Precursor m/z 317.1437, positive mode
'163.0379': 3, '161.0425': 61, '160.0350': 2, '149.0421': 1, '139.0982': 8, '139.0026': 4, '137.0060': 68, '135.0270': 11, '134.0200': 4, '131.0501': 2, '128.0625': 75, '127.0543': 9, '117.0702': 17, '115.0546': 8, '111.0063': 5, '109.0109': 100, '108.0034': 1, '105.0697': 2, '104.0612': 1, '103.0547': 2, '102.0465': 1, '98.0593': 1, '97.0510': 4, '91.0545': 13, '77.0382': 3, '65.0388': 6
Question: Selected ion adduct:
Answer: [M+H]+
Question: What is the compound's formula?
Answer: C16H20N4OS
Question: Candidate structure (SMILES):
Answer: c1cccc(SC(C)C)c1C(=O)Nc1nnc2n1CCCC2
Question: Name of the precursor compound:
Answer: 2-(propan-2-ylsulfanyl)-N-{5H,6H,7H,8H-[1,2,4]triazolo[4,3-a]pyridin-3-yl}benzamide
Question: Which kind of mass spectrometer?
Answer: Bruker timsTOF Pro 2
Question: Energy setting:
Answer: 60 eV
Question: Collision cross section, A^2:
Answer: 171.6
